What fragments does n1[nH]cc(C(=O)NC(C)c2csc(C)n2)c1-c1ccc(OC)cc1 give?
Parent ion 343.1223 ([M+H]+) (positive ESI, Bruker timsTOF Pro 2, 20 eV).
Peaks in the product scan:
s [over 30%]: 126.038 [C6H8NS+], 201.066 [C11H9N2O2+]
m [5 to 30%]: 143.064 [C6H11N2S+], 218.093 [C11H12N3O2+], 343.122 [C17H19N4O2S+]
w [up to 5%]: 128.034
Collision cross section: 181.5
